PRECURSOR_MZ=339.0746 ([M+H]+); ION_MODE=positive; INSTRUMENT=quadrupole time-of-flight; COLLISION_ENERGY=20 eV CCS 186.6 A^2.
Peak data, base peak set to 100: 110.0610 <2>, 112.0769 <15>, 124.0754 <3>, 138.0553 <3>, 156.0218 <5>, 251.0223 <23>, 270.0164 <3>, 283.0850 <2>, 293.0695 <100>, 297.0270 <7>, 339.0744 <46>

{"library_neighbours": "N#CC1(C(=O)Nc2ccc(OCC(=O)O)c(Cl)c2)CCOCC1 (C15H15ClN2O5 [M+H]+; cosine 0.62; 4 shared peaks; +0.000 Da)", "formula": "C15H15ClN2O5", "smiles": "CC(C)c1cc(C(=O)Nc2ccc(OCC(=O)O)c(Cl)c2)on1"}
